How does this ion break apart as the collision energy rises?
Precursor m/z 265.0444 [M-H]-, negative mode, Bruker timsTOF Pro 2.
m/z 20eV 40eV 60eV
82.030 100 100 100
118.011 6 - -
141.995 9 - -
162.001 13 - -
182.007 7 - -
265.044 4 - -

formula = C9H9F3N2O4
smiles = Cc1cc(C(=O)NC(CC(=O)O)C(F)(F)F)no1
